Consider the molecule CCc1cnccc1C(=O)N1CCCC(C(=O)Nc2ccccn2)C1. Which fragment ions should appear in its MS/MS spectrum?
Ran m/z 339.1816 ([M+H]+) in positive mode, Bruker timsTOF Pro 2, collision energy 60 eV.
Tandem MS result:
(134.060,530) (C8H8NO+)
(133.052,39)
(124.076,28) (C7H10NO+)
(116.050,94) (C8H6N+)
(108.081,50) (C7H10N+)
(107.060,24) (C6H7N2+)
(107.049,28)
(106.065,999) (C7H8N+)
(95.061,182) (C5H7N2+)
(93.058,25) (C6H7N+)
(80.049,45) (C5H6N+)
(79.054,147) (C6H7+)
(78.034,374) (C5H4N+)
(77.039,208) (C6H5+)
